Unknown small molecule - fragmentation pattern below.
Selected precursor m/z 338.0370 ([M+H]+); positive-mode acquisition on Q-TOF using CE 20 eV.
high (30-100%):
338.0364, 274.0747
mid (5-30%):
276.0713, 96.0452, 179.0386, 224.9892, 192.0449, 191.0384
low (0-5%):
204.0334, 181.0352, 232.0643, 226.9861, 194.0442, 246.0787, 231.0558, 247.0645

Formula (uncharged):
C14H12ClN3O3S
What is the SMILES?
Cc1cc(CS(=O)(=O)c2nccn2-c2cccc(Cl)c2)no1
Name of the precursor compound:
3-({[1-(3-chlorophenyl)-1H-imidazol-2-yl]sulfonyl}methyl)-5-methyl-1,2-oxazole
